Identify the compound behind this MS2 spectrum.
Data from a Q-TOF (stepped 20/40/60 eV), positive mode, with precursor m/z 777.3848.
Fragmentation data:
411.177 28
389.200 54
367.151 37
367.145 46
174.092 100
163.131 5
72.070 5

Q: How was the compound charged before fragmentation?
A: [2M+H]+
Q: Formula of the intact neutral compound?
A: C23H24N4O2
Q: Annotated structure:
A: Cc1ccc(-n2nc(C(=O)NC(C)c3ccc4c(c3)CCC(=O)N4)cc2C)cc1
Q: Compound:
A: 5-methyl-1-(4-methylphenyl)-N-[1-(2-oxo-1,2,3,4-tetrahydroquinolin-6-yl)ethyl]-1H-pyrazole-3-carboxamide
